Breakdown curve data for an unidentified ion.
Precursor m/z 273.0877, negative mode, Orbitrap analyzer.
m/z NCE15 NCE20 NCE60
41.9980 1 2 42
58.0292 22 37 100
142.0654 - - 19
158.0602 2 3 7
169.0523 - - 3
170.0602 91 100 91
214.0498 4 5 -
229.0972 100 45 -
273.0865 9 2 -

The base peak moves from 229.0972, C13H13N2O2-, at the lowest energy to 58.0292, C2H4NO-, at the highest.
ADDUCT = [M-H]-
FRAGMENTS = 229.0972 C13H13N2O2-, 170.0602 C11H8NO-, 142.0654 C10H8N-, 58.0292 C2H4NO-, 41.9980 CNO-
FORMULA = C14H14N2O4
SMILES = CC(=O)NC(Cc1cc(=O)[nH]c2ccccc12)C(=O)O
